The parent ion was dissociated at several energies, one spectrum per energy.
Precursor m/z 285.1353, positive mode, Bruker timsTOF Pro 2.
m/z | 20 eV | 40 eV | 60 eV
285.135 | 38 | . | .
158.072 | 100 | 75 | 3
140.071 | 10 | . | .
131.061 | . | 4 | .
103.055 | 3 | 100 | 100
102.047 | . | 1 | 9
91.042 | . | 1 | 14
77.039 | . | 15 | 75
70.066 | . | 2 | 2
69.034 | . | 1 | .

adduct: [M+H]+
fragments: 158.072 C9H8N3+, 91.042 C6H5N+, 77.039 C6H5+
formula: C15H16N4O2
smiles: CC1(C)CC(=O)N(Cc2cnn(-c3ccccc3)n2)C1=O
